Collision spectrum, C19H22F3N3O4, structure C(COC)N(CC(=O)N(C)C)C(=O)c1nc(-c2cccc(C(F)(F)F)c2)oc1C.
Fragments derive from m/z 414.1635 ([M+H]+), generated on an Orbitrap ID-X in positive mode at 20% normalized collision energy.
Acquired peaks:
Abundant: 369.105, 341.110
Less abundant: 272.053
Low abundance: 163.099
